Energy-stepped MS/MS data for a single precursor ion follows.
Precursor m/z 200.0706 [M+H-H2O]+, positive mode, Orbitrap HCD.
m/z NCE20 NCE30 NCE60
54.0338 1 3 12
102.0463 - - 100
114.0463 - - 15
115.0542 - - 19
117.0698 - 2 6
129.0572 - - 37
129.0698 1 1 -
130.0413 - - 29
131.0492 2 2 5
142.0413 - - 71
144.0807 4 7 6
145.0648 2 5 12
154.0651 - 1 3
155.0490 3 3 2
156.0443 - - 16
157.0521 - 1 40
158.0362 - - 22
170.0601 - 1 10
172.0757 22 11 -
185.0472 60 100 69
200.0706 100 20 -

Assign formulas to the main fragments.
185.0472 C11H7NO2+; 172.0757 C11H10NO+; 170.0601 C11H8NO+; 157.0521 C10H7NO+; 156.0443 C10H6NO+; 142.0413 C10H6O+; 129.0572 C9H7N+
Proposed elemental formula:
C12H11NO3
Structure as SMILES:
COc1ccccc1-c1c[nH]cc1C(=O)O
